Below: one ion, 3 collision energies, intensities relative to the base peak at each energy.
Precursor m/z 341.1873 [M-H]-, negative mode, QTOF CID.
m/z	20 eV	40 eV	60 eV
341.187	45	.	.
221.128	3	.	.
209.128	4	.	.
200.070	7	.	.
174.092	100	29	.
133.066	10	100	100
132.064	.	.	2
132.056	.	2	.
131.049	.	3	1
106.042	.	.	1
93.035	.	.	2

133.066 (C9H9O-) becomes the base peak at high energy, while 174.092 (C11H12NO-) holds that role at low energy.
Question: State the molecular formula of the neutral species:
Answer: C20H26N2O3
Question: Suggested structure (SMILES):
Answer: Cc1c(C(C)NC(=O)NC2CCCC3OCCC23)oc2ccccc12
